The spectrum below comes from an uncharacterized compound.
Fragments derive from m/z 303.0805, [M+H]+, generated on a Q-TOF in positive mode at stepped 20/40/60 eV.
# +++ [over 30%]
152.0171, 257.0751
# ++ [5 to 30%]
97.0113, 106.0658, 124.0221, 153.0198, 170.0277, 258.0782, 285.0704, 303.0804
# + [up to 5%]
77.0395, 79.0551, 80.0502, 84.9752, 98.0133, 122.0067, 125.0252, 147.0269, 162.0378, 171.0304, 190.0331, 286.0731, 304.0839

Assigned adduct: [M+H]+. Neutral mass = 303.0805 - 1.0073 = 302.0732 Da.
58 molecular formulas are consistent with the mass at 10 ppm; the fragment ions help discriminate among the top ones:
C8H14N8OS2 +0.1 ppm, 64%
C12H15FN2O4S -1.4 ppm, 72%
C15H14N2O3S +2.4 ppm, 88%
C9H15N6O2PS +5.8 ppm, 77%
C15H14N2O3S explains the most fragment signal, so it is taken as the formula (+2.4 ppm, 10 rings plus double bonds).
Observed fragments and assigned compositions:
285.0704 C15H13N2O2S+, loss of water (H2O)
257.0751 C14H13N2OS+, loss of formic acid (or H2O + CO) (CH2O2)
152.0171 C7H6NOS+, loss of C8H9NO2
124.0221 C6H6NS+, loss of C9H9NO3
106.0658 C7H8N+, loss of C8H7NO3S
Cleavage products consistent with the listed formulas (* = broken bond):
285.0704 *C(=O)Cc1cccc(NC(=O)c2csc(C3CC3)n2)c1
257.0751 *Cc1cccc(NC(=O)c2csc(C3CC3)n2)c1
152.0171 *C(=O)c1csc(C2CC2)n1
124.0221 *c1csc(C2CC2)n1
Solution: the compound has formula C15H14N2O3S and SMILES O=C(O)Cc1cccc(NC(=O)c2csc(C3CC3)n2)c1.
